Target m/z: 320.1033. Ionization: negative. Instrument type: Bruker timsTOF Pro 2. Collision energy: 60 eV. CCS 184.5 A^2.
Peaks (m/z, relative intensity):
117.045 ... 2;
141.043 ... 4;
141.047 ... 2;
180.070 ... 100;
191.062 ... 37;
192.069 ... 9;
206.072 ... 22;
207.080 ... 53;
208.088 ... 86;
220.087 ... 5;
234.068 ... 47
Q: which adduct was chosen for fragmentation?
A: [M-H]-
Q: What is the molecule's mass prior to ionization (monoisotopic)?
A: 321.1113
Q: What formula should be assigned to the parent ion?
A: C18H14N3O3-
Q: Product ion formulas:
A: 234.068 C14H8N3O-, 220.087 C14H10N3-, 208.088 C13H10N3-, 206.072 C13H8N3-, 191.062 C13H7N2-
Q: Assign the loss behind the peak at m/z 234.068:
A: C4H6O2
Q: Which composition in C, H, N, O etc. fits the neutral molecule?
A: C18H15N3O3
Q: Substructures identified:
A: carboxylic acid, amide, benzene ring, imidazole
Q: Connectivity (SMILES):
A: O=C(O)C1(C(=O)Nc2cccc(-c3nc4ccccc4[nH]3)c2)CC1
